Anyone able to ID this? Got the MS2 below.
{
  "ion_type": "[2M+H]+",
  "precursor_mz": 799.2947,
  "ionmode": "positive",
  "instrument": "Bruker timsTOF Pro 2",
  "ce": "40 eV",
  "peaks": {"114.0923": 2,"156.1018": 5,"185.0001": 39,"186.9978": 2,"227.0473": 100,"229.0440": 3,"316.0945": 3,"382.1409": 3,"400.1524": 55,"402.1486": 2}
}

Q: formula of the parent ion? C38H53Cl2N2O12+. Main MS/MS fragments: 400.1524 C19H27ClNO6+; 227.0473 C11H12ClO3+; 185.0001 C8H6ClO3+. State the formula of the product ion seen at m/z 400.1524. C19H27ClNO6+. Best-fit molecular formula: C19H26ClNO6. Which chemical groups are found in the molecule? carboxylic acid; amide; methoxy; benzene ring; aryl chloride. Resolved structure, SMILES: COc1cc(C(=O)N(CCC(=O)O)C2CCOCC2)cc(Cl)c1OC(C)C. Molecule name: 3-{1-[3-chloro-5-methoxy-4-(propan-2-yloxy)phenyl]-N-(oxan-4-yl)formamido}propanoic acid.
